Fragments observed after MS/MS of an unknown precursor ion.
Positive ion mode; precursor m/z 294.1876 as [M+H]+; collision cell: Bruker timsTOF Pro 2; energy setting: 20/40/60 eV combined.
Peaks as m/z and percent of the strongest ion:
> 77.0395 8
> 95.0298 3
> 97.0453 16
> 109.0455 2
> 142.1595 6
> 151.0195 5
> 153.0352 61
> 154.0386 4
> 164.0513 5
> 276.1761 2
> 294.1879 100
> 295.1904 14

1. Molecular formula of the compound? C17H24FNO2
2. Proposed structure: CC(C)C1(C)CCN(Cc2ccc(F)cc2C(=O)O)CC1
